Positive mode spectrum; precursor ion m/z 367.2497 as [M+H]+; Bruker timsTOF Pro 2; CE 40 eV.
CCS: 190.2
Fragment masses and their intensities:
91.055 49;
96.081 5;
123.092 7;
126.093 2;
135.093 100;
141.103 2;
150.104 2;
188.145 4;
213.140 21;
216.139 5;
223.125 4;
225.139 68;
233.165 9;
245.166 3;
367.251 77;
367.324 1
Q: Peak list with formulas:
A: 225.139 C15H17N2+, 135.093 C8H11N2+, 91.055 C7H7+
Q: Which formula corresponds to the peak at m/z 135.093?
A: C8H11N2+
Q: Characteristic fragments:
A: 91.055 = benzyl/tropylium
Q: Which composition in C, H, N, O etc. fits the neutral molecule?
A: C22H30N4O
Q: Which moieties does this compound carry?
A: amide; tertiary amine; benzene ring; piperidine; imidazole
Q: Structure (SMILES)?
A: n12c(CNC(=O)C3(C)CCN(Cc4ccccc4)CC3)cnc1CCCC2
